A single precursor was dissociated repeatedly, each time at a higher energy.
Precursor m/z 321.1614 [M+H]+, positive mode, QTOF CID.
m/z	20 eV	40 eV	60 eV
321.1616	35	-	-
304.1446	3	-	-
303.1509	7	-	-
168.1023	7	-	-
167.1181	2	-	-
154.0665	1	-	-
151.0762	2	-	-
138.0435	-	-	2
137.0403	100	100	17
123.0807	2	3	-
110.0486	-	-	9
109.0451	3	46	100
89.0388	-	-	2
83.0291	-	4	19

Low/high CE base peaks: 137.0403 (C8H6FO+) / 109.0451 (C7H6F+).
1. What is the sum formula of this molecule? C17H21FN2O3
2. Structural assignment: Cc1c(F)cccc1C(=O)NC1CCC(=O)NC1C1CCCO1
